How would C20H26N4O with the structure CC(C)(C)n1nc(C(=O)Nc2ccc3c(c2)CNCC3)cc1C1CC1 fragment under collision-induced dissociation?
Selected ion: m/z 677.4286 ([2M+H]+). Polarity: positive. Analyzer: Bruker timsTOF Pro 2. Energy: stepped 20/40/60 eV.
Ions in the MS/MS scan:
ABUNDANT (>30%) at m/z 339.219 [C20H27N4O+], 283.156 [C16H19N4O+].
LESS ABUNDANT (5-30%) at m/z 677.428, 254.130 [C15H16N3O+], 149.108 [C9H13N2+], 135.056 [C7H7N2O+].
Ion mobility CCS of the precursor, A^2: 277.9
